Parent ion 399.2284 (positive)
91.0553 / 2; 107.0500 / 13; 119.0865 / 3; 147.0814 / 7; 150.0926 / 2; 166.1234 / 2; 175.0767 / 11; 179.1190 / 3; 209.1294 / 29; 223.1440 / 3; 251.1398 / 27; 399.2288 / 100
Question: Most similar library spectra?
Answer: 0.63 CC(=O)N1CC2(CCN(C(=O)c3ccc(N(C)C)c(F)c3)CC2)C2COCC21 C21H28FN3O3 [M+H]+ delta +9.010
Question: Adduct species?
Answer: [M+H]+
Question: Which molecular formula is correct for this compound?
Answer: C23H30N2O4
Question: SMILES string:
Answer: CC(=O)N1CC2(CCN(C(=O)C3(Cc4ccc(O)cc4)CC3)CC2)C2COCC21
Question: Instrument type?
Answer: Bruker timsTOF Pro 2
Question: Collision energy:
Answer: 20/40/60 eV combined
Question: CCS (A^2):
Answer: 191.6
